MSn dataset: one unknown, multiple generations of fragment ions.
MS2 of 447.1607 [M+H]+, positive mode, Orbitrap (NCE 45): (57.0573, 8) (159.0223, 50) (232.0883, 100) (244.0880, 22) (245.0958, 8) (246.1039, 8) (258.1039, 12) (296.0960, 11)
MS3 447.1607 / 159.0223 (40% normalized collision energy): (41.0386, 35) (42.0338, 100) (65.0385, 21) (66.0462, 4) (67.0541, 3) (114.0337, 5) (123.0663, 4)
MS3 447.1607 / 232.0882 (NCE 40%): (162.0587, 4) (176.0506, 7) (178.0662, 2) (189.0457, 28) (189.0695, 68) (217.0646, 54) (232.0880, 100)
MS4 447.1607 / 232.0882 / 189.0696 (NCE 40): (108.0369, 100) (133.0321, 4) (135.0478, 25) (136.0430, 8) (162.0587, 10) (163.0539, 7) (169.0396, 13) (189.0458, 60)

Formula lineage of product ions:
C20H24FN6O3S+, minus C15H17FN4O gives C5H7N2O2S+
C20H24FN6O3S+, minus C8H13N3O2S gives C12H11FN3O+, minus C2H3O gives C10H8FN3+
Q: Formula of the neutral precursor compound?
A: C20H23FN6O3S
Q: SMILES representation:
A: COc1ccc(-c2ncnc(N3CC(N(C)S(=O)(=O)c4c(C)n[nH]c4C)C3)c2F)cc1
